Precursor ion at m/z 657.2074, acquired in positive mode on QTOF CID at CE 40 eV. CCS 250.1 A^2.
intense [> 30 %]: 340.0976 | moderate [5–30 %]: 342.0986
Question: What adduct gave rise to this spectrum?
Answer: [2M+Na]+
Question: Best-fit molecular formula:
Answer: C17H19NO3S
Question: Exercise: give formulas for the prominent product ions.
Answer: 340.0976 C17H19NNaO3S+
